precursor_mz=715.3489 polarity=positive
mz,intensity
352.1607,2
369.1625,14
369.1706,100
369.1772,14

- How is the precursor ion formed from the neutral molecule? [2M+Na]+
- Neutral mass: 346.1794
- Molecular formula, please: C21H22N4O
- Which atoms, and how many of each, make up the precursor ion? C42H44N8NaO2+
- Instrument: Bruker timsTOF Pro 2
- Energy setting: 20 eV
- CCS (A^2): 268.9
